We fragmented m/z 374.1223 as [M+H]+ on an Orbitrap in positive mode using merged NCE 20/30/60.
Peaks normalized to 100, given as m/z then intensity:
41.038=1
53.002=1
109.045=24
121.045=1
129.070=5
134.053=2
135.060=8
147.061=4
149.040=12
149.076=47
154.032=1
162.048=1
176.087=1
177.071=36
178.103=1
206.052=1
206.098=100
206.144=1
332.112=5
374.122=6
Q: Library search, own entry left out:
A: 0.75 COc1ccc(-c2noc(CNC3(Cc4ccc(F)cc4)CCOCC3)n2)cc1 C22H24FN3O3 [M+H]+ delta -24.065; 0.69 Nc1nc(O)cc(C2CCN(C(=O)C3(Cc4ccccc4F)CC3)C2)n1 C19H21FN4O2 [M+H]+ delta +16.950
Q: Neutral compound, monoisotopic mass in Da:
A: 373.1148
Q: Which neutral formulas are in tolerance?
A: C13H20N5O6P (-0.3 ppm), C20H20FNO3S (+0.6 ppm), C13H28NO5PS2 (+1.0 ppm); 54 CHNOPSFCl formulas within 5 ppm
Q: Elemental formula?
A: C20H20FNO3S
Q: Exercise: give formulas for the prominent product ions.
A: 206.098 C12H13FNO+; 177.071 C11H10FO+; 149.076 C10H10F+
Q: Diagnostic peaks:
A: 109.045 = fluorobenzyl
Q: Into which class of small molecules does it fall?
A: Thienopyridines
Q: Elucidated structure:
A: CC(=O)Oc1cc2c(s1)CCN(C(C(=O)C1CC1)c1ccccc1F)C2
Q: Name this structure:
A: Prasugrel
